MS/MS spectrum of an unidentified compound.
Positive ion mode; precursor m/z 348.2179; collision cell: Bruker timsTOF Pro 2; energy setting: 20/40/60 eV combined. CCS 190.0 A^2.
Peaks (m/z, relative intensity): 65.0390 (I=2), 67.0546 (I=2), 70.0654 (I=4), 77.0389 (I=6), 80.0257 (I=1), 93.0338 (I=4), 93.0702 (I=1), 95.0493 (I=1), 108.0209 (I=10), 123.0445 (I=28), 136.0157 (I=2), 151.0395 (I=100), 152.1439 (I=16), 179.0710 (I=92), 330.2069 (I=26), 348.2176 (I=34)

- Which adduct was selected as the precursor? [M+H]+
- What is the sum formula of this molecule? C20H29NO4
- Deduced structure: CCOc1ccc(C(=O)N2CCCC2C2CCCCC2O)cc1OC
- Name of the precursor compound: 2-[1-(4-ethoxy-3-methoxybenzoyl)pyrrolidin-2-yl]cyclohexan-1-ol
